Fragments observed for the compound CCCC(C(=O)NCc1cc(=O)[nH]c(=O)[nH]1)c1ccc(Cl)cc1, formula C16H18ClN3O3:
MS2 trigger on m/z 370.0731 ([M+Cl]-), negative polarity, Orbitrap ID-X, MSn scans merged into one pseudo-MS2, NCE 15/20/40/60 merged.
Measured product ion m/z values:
(41.9983 27)
(97.0406 23)
(111.0199 6)
(123.0198 5)
(140.0464 100)
(166.0256 6)
(334.0964 93)
